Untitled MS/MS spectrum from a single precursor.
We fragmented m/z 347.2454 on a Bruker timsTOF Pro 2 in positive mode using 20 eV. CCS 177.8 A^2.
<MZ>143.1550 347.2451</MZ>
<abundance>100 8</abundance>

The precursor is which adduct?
[M+H]+
Candidate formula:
C19H30N4O2
Report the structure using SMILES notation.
CC(=O)Nc1ccc(CCNC(=O)N2CCN(CC(C)C)CC2)cc1
